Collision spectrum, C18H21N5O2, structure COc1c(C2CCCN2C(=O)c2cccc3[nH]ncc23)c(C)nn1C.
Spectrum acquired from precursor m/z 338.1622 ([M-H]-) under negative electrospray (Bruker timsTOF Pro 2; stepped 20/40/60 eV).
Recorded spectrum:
#Peak m/z;abundance
338.1614;1.00
172.0517;0.39
178.0981;0.29
116.0379;0.20
160.0517;0.14
130.0545;0.08
117.0453;0.05
186.0677;0.03
CCS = 176.8
